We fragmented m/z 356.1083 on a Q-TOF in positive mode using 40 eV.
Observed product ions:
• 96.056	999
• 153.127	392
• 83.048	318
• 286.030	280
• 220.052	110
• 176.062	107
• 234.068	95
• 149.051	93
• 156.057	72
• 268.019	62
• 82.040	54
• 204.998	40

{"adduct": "[M+H]+", "neutral_mass": "355.1002", "precursor_ion": "C15H19FN3O4S+", "fragments": "286.030 C10H9FN3O4S+; 268.019 C10H7FN3O3S+; 204.998 C7H6FO4S+; 96.056 C4H6N3+; 82.040 C3H4N3+", "formula": "C15H18FN3O4S", "rdbe": "8", "groups": "carboxylic acid, aniline nitrogen, sulfonamide, benzene ring, pyrazole, aryl fluoride", "name": "2-fluoro-4-{[1-(3-methylbutyl)-1H-pyrazol-3-yl]sulfamoyl}benzoic acid", "smiles": "CC(C)CCn1ccc(NS(=O)(=O)c2ccc(C(=O)O)c(F)c2)n1"}
